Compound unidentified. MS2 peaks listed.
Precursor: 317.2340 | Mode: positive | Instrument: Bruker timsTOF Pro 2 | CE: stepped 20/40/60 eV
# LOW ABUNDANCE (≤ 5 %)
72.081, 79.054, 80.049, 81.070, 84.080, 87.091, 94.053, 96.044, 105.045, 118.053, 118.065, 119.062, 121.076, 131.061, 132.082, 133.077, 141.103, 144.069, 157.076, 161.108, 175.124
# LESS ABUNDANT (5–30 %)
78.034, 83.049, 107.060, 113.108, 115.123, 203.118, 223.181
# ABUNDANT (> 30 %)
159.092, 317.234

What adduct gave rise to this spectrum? [M+H]+. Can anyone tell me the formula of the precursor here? C18H29N4O+. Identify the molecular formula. C18H28N4O. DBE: 7. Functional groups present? amide; tertiary amine; aniline nitrogen; pyridine; piperidine; piperazine. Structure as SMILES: C1CN(CC)CCN1C(=O)CC1CCN(c2ccccn2)CC1.
